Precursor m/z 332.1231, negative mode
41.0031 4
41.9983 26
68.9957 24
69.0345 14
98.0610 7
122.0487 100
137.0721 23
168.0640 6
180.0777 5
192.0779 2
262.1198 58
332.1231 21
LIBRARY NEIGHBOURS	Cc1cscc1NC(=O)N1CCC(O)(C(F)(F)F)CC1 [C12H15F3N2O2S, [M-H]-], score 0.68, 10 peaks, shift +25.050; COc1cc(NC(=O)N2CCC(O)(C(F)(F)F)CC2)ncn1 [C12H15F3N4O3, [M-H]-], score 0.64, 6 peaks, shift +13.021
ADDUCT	[M-H]-
CANDIDATE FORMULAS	C14H18F3N3O3 (+1.1 ppm), C9H22ClF2N7S (-3.1 ppm), C10H20N7O4P (-3.2 ppm), C9H19ClF3N7O (+3.6 ppm), C10H25FN3O4PS (+4.9 ppm); 27 CHNOPSFCl formulas within 5 ppm
FORMULA	C14H18F3N3O3
FRAGMENTS	262.1198 C13H16N3O3-; 168.0640 C6H9F3NO-; 137.0721 C7H9N2O-; 122.0487 C6H6N2O-; 98.0610 C5H8NO-; 69.0345 C4H5O-; 68.9957 CF3-; 41.9983 CNO-
SMILES	COc1ncc(C)cc1NC(=O)N1CCC(O)(C(F)(F)F)CC1
INSTRUMENT	Orbitrap ID-X, MSn scans merged into one pseudo-MS2
COLLISION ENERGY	merged NCE 15/20/40/60
